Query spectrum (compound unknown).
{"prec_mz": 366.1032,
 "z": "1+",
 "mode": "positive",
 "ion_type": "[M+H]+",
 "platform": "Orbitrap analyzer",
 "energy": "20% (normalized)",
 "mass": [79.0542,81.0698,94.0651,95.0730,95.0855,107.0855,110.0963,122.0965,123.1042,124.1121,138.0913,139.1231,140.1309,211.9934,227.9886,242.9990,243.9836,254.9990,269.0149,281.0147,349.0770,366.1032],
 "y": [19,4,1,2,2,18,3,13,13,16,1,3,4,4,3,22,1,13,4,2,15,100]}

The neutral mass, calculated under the [M+H]+ assumption, is 366.1032 - 1.0073 = 365.0959 Da.
57 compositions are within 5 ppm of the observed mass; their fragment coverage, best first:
C10H19F3N3O6P -1.2 ppm, 99%
C17H20ClN3O2S -1.5 ppm, 99%
C10H19F4N5OS2 -2.2 ppm, 99%
C14H15N5O7 -3.4 ppm, 99%
Candidates C17H20ClN3O2S and C14H15N5O7 explain the spectrum equally; C17H20ClN3O2S is correct (-1.5 ppm, RDBE 9).
Here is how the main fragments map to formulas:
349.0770 C17H18ClN2O2S+, loss of ammonia (H3N)
242.9990 C9H8ClN2O2S+, loss of C8H13N
124.1121 C8H14N+, loss of C9H7ClN2O2S
107.0855 C8H11+, loss of C9H10ClN3O2S
79.0542 C6H7+, loss of C11H14ClN3O2S
These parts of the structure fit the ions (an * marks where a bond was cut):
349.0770 *CC1CN(S(=O)(=O)c2cccc3c(Cl)ccnc23)C2(CCC2)C1
242.9990 *N(*)S(=O)(=O)c1cccc2c(Cl)ccnc12
Note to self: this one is NCC1CN(S(=O)(=O)c2cccc3c(Cl)ccnc23)C2(CCC2)C1, C17H20ClN3O2S.
